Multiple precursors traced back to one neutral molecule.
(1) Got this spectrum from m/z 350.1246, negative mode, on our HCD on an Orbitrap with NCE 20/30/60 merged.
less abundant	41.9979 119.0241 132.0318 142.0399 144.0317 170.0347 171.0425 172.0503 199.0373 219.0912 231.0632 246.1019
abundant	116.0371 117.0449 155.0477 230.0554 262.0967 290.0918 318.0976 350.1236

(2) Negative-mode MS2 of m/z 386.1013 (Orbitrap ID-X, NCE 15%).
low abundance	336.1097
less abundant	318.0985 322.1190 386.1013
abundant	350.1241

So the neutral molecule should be 351.1319 from 350.1246 as [M-H]-; 351.1319 from 386.1013 as [M+Cl]-.
Which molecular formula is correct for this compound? C18H17N5O3. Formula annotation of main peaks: from the [M+Cl]- precursor, 350.1241 C18H16N5O3-, 336.1097 C17H14N5O3-, 318.0985 C17H12N5O2-. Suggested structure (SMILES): COC(=O)C(Cc1ccccc1)NC(=O)c1cccc(-n2cnnn2)c1.
